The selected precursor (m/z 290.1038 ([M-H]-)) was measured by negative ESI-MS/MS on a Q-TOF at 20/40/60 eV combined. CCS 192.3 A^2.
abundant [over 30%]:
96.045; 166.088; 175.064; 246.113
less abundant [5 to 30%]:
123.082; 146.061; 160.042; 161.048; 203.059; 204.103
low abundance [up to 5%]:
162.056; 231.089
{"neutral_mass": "291.1107", "precursor_ion": "C15H16NO5-", "fragments": "246.113 C14H16NO3-, 175.064 C10H9NO2-, 96.045 C5H6NO-", "neutral_losses": "CO2 (carbon dioxide) to 246.113", "formula": "C15H17NO5", "rdbe": "8", "groups": "carboxylic acid; amide; furan", "name": "5-({[2-methyl-5-(propan-2-yl)furan-3-yl]formamido}methyl)furan-2-carboxylic acid", "smiles": "Cc1oc(C(C)C)cc1C(=O)NCc1ccc(C(=O)O)o1"}
